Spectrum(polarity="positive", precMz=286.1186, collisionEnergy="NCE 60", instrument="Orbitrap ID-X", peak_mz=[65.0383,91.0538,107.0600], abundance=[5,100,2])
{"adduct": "[M+H]+", "neutral_mass": "285.1113", "candidate_formulas": "C15H15N3O3 (-0.1 ppm), C8H15N9OS (-2.5 ppm), C11H19F3NO2P (+2.7 ppm), C8H21ClN5O2P (-2.9 ppm), C10H24ClN3S2 (+4.6 ppm); 14 CHNOPSFCl formulas within 5 ppm", "formula": "C15H15N3O3", "fragments": "91.0538 C7H7+", "diagnostic_ions": "91.0538 = benzyl/tropylium", "smiles": "O=C(O)CCN(Cc1ccccc1)C(=O)c1ccnnc1"}
